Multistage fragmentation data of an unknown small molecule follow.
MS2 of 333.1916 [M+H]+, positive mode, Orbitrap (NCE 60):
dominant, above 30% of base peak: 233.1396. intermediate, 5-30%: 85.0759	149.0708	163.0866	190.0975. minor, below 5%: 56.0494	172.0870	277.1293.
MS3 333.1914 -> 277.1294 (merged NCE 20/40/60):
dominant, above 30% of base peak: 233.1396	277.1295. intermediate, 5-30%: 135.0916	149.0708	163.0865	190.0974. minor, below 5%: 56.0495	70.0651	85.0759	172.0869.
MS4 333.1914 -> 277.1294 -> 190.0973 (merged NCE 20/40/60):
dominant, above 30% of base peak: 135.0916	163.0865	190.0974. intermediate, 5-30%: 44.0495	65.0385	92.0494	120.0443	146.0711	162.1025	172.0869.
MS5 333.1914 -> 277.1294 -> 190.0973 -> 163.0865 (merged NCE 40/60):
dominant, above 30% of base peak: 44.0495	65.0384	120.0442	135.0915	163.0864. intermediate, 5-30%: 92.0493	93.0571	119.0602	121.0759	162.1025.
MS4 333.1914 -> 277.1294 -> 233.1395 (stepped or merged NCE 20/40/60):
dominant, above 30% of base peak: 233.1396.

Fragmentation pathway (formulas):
C17H25N4O3+ -(C4H8)-> C13H17N4O3+ -(C3H5NO2)-> C10H12N3O+ -(CHN)-> C9H11N2O+
C17H25N4O3+ -(C4H8)-> C13H17N4O3+ -(CO2)-> C12H17N4O+
1. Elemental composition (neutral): C17H24N4O3
2. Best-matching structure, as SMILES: CC1CC(=O)c2ncnc(N3CCN(C(=O)OC(C)(C)C)CC3)c21
